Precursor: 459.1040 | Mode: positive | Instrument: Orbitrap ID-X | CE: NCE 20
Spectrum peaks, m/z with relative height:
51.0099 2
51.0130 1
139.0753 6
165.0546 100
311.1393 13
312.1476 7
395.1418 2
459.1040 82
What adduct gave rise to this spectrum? [M+H]+. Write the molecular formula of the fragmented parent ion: C22H23N2O5S2+. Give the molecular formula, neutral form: C22H22N2O5S2. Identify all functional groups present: amide; methoxy; aniline nitrogen; sulfonamide; benzene ring; thiophene. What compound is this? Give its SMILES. COc1ccc(C(=O)Nc2ccc3c(c2)N(S(=O)(=O)c2cccs2)CCC3)c(OC)c1.
